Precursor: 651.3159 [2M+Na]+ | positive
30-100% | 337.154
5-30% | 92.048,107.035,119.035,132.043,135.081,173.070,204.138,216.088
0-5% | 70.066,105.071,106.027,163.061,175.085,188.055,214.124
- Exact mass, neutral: 314.1630
- Proposed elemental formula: C18H22N2O3
- Can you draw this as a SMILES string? Cc1ccc(OCC(=O)N2CCCC2c2cc(C)on2)c(C)c1
- Compound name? 2-(2,4-dimethylphenoxy)-1-[2-(5-methyl-1,2-oxazol-3-yl)pyrrolidin-1-yl]ethan-1-one
- Instrument: Bruker timsTOF Pro 2
- Which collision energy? 60 eV
- CCS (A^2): 248.5
